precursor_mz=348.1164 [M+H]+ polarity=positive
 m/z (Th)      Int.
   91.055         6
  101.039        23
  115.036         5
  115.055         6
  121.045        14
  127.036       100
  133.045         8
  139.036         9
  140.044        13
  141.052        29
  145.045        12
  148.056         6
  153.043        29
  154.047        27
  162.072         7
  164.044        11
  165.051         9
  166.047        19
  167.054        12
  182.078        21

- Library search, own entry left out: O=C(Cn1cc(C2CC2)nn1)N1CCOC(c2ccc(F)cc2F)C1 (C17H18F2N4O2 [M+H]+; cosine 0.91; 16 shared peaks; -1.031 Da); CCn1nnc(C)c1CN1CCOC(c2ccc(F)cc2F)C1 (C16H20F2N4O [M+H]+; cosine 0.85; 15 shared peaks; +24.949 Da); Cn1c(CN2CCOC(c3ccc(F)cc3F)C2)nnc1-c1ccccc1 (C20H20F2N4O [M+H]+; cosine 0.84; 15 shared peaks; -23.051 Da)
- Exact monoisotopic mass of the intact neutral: 347.1081
- Candidate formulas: C12H18F5N3OS (+0.1 ppm), C17H15F2N3O3 (+2.8 ppm), C14H17ClF3N5 (-9.6 ppm); 80 CHNOPSFCl formulas within 10 ppm
- Identify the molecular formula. C17H15F2N3O3
- Double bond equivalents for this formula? 11
- What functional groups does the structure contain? tertiary amine, benzene ring, morpholine, furan, aryl fluoride
- Which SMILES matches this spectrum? Fc1ccc(C2CN(Cc3nnc(-c4ccco4)o3)CCO2)cc1F
- Instrument: Bruker timsTOF Pro 2
- Which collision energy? 60 eV
- CCS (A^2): 185.0
